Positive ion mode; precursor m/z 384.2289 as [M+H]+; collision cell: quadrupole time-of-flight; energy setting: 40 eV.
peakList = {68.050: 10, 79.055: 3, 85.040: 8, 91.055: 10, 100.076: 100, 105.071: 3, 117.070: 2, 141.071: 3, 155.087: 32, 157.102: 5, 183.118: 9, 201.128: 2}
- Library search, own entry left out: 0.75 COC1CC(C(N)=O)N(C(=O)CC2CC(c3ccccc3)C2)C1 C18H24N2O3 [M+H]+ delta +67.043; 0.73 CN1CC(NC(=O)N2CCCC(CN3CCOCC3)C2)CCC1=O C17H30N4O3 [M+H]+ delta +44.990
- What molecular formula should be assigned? C22H29N3O3
- Fragmentation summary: 183.118 C14H15+, 155.087 C12H11+, 100.076 C5H10NO+, 91.055 C7H7+, 68.050 C4H6N+
- How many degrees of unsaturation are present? 10
- Present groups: amide; methoxy; benzene ring; pyrrolidine
- Structure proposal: C1(CC(=O)N2CC(OC)CC2c2nnc(C)o2)CCC(c2ccccc2)CC1
- Can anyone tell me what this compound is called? 1-[(2R,4R)-4-methoxy-2-(5-methyl-1,3,4-oxadiazol-2-yl)pyrrolidin-1-yl]-2-(4-phenylcyclohexyl)ethan-1-one
